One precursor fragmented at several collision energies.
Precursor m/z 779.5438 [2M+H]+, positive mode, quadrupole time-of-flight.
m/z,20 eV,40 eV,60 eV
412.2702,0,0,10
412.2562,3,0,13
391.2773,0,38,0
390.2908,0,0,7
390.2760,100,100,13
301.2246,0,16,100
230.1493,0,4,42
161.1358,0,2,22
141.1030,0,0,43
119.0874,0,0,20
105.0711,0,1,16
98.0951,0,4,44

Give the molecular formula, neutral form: C22H35N3O3
SMILES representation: Cc1ccccc1C(NC(=O)N1CCCC(N(C)CC(=O)O)CC1)C(C)(C)C
